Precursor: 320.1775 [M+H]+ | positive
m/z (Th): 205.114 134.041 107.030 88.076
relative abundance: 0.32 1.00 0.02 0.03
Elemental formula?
C17H22FN3O2
RDBE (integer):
8
Functional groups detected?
amide, secondary amine, nitrile, benzene ring, morpholine, aryl fluoride
Compound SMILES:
CC(C)C(NCc1cc(C#N)ccc1F)C(=O)N1CCOCC1
Instrument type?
Bruker timsTOF Pro 2
Energy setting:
40 eV
CCS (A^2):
178.1
